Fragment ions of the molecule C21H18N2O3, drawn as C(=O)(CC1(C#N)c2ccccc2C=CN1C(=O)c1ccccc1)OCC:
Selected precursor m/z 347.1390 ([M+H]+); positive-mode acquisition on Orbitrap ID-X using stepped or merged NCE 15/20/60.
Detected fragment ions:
# SHORT (<5%)
53.0384 [C4H5+] / 347.1387 [C21H19N2O3+]
# MEDIUM (5-30%)
77.0384 [C6H5+] / 95.0489 / 142.0652 [C10H8N+] / 160.0759 [C10H10NO+]
# TALL (>30%)
105.0333 [C7H5O+] / 216.1017 [C13H14NO2+] / 320.1278 [C20H18NO3+]
